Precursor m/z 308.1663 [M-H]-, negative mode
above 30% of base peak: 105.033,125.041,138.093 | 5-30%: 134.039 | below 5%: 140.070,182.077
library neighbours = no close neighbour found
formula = C17H24FNO3
fragments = 138.093 C8H12NO-, 125.041 C7H6FO-, 105.033 C7H5O-
name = N-(1-cyclohexyl-3-hydroxypropyl)-3-fluoro-4-(hydroxymethyl)benzamide
smiles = c1c(C(=O)NC(CCO)C2CCCCC2)ccc(CO)c1F
instrument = Bruker timsTOF Pro 2
collision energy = 40 eV
ccs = 200.4
